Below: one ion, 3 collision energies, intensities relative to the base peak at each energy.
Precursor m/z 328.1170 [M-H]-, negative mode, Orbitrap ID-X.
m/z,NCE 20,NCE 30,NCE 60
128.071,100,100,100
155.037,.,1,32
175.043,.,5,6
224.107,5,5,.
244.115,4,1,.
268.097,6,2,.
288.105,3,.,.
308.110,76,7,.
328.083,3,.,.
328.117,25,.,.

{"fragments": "308.110 C16H16F2NO3-", "formula": "C16H18F3NO3", "smiles": "O=C(O)C1CCCN(C(=O)CC(c2ccccc2)C(F)(F)F)C1"}
